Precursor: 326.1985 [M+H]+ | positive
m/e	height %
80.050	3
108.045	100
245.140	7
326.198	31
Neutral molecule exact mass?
325.1903
What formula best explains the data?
C18H23N5O
Canonical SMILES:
Cn1ccc(C(=O)N2CC(c3nc(C4CC4)n[nH]3)C(C3CC3)C2)c1
Which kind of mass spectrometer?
Bruker timsTOF Pro 2
CE:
stepped 20/40/60 eV
Collision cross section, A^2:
180.1
